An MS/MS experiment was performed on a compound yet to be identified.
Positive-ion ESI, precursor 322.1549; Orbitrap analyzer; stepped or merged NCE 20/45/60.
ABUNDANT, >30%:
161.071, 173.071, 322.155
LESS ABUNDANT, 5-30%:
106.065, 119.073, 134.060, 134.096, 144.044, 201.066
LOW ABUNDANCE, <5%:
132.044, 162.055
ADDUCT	[M+H]+
NEUTRAL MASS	321.1477
PRECURSOR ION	C19H20N3O2+
FRAGMENTS	201.066 C11H9N2O2+; 173.071 C10H9N2O+; 161.071 C9H9N2O+; 144.044 C9H6NO+; 106.065 C7H8N+
FORMULA	C19H19N3O2
RDBE	12
GROUPS	amide, benzene ring, pyrimidine
SMILES	CCc1ccccc1NC(=O)COc1nc(C)nc2ccccc12
